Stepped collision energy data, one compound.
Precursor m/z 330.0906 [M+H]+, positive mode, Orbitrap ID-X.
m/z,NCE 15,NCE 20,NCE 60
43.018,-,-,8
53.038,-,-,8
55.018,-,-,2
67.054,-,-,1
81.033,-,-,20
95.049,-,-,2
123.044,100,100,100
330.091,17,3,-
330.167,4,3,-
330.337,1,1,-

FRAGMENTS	123.044 C7H7O2+; 81.033 C5H5O+
FORMULA	C16H15N3O3S
SMILES	Cc1cc(C(=O)N2CC(c3nc(-c4ccsc4)no3)C2)c(C)o1
